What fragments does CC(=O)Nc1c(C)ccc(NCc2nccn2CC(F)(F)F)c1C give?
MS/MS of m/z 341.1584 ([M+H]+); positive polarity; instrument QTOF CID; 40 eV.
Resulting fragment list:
MINOR (up to 5%): 135.0926; 136.1001; 150.0956 | MODERATE (5 to 30%): 149.1079 [C9H13N2+]; 151.0487 [C5H6F3N2+]; 191.1188 [C11H15N2O+] | MAJOR (over 30%): 163.0484 [C6H6F3N2+]
Collision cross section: 168.7
